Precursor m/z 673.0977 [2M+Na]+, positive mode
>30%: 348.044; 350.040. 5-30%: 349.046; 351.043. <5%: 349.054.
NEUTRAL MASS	325.0539
FORMULA	C15H16ClNO3S
INSTRUMENT	Bruker timsTOF Pro 2
COLLISION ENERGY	20 eV
CCS	246.0
